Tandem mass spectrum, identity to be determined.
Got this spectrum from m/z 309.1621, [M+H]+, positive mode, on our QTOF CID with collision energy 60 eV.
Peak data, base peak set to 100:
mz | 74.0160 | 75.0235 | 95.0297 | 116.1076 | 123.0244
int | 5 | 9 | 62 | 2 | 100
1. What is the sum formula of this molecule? C16H21FN2O3
2. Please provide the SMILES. CC1CCOCCN1C(=O)CCNC(=O)c1ccc(F)cc1
